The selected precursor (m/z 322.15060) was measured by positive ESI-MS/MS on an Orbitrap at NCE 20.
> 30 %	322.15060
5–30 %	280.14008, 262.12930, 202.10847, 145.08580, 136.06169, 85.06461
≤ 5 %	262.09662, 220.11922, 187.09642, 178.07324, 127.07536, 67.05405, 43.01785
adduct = [M+H]+
neutral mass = 321.1437
precursor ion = C14H20N5O4+
fragments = 280.14008 C12H18N5O3+; 262.12930 C12H16N5O2+; 202.10847 C10H12N5+; 145.08580 C7H13O3+; 136.06169 C5H6N5+
neutral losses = C2H2O (ketene) to 280.14008, C2H4O2 (acetic acid) to 262.12930
formula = C14H19N5O4
rdbe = 8
class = Organoheterocyclic compounds > Imidazopyrimidines > Purines and purine derivatives
groups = ester, imidazole, pyrimidine
smiles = c12nc(N)ncc1ncn2CCC(COC(C)=O)COC(C)=O
name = famciclovir
